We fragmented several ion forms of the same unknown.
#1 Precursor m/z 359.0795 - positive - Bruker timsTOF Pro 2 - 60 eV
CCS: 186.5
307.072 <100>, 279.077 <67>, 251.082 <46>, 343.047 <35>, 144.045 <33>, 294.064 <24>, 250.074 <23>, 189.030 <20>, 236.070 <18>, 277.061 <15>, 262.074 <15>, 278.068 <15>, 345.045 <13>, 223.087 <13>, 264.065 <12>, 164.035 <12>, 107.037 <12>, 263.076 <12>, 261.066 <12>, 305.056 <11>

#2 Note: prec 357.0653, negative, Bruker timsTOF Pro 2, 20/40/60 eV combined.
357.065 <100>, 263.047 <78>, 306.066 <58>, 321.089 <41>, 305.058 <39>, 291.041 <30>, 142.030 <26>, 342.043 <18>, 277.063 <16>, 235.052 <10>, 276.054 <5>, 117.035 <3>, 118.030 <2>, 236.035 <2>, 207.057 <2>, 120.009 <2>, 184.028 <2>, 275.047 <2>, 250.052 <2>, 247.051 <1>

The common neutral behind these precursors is 358.0722 from 359.0795 as [M+H]+; 358.0726 from 357.0653 as [M-H]-.
- Which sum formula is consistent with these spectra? C18H15ClN2O4
- Peak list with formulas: from the [M+H]+ precursor, 343.047 C17H12ClN2O4+; 307.072 C17H11N2O4+; 279.077 C16H11N2O3+; 277.061 C16H9N2O3+; 189.030 C9H5N2O3+
- Give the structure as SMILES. COc1cc2nc(C(Cl)=Cc3ccc(O)cc3)[nH]c(=O)c2cc1OC
